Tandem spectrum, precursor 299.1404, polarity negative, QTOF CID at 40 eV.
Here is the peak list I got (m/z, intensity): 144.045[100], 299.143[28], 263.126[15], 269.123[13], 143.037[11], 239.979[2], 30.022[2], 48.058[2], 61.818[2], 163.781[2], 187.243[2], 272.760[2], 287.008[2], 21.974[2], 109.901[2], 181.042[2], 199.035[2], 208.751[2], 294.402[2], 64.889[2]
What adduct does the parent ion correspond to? [M-H]-
neutral_monoisotopic_mass: 300.1474
Formula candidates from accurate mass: C9H22ClFN6O2 (0.0 ppm), C17H20N2O3 (+0.9 ppm), C9H24N4O5S (+3.1 ppm), C11H21N6O2P (+4.4 ppm), C10H25FN4OS2 (+7.6 ppm); 33 CHNOPSFCl formulas within 10 ppm
Deduce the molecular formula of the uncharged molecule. C17H20N2O3
Major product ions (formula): 143.037 C9H5NO-
Enter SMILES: CC1CCN(C(=O)c2c[nH]c(=O)c3ccccc23)CC1CO
Name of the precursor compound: 4-[3-(hydroxymethyl)-4-methylpiperidine-1-carbonyl]-1,2-dihydroisoquinolin-1-one
